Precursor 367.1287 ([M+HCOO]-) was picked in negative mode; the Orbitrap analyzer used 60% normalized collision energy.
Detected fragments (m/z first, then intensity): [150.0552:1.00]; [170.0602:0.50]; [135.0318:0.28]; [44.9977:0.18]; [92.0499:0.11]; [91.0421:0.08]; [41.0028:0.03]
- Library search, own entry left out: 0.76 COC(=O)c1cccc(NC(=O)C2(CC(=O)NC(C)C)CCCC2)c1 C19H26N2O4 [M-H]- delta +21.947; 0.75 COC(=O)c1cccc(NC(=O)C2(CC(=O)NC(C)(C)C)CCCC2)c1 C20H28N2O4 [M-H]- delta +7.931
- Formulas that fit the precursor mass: C14H18F4N2O2 (+0.2 ppm), C19H18N2O3 (-3.9 ppm), C7H15F5N8O (+5.0 ppm); 25 CHNOPSFCl formulas within 5 ppm
- Formula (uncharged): C19H18N2O3
- In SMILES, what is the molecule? COC(=O)c1cccc(NC(=O)CCc2cccc3[nH]ccc23)c1
- Can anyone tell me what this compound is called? METHYL 3-[3-(1H-INDOL-4-YL)PROPANAMIDO]BENZOATE
